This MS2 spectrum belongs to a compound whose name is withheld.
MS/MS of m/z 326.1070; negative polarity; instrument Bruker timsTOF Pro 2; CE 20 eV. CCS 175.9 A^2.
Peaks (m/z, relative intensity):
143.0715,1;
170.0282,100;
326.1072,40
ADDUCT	[M-H]-
FORMULA	C15H21NO5S
SMILES	Cc1cccc(S(=O)(=O)NCC(C(=O)O)C2CCOCC2)c1
